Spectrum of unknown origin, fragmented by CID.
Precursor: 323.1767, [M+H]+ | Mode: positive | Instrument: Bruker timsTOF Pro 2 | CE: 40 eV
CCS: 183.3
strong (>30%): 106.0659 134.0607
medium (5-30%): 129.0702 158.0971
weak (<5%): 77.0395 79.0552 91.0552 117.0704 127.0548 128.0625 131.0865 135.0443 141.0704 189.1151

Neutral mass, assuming [M+H]+: 323.1767 - 1.0073 = 322.1694 Da.
Taking C20H22N2O2 from the 27 candidates at 10 ppm (+4.0 ppm error, RDBE 11).
Diagnostic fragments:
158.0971 C11H12N+, loss of C9H11NO2
134.0607 C8H8NO+, loss of C12H15NO
129.0702 C10H9+, loss of C10H14N2O2
128.0625 C10H8+, loss of C10H15N2O2
106.0659 C7H8N+, loss of C13H15NO2
The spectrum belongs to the C20H22N2O2 compound NC(=O)c1ccc(CN2CCOC3(CCc4ccccc43)C2)cc1.
